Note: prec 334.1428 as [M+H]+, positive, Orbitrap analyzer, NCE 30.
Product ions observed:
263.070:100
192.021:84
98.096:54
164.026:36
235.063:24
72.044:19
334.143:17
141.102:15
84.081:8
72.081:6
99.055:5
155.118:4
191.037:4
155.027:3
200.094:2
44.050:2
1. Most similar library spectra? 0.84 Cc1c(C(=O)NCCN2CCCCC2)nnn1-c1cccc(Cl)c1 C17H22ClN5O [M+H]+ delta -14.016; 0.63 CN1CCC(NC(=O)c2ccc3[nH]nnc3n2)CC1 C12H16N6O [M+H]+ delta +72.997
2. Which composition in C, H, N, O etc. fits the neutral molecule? C16H20ClN5O
3. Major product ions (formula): 263.070 C12H12ClN4O+; 141.102 C7H13N2O+; 98.096 C6H12N+; 84.081 C5H10N+; 72.044 C3H6NO+
4. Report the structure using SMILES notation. Cc1c(C(=O)NCCN2CCCC2)nnn1-c1cccc(Cl)c1
